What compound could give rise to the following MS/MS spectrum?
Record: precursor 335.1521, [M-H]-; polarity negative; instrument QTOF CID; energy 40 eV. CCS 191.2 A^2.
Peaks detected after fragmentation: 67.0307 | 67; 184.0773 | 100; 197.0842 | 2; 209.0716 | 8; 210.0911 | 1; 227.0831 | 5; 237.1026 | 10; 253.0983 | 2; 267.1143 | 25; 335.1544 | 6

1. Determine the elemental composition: C19H20N4O2
2. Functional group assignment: amide; benzene ring; pyridine; imidazole
3. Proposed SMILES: Cc1cccc(-c2ccc(C(=O)NC(C)Cn3ccnc3)c(=O)[nH]2)c1
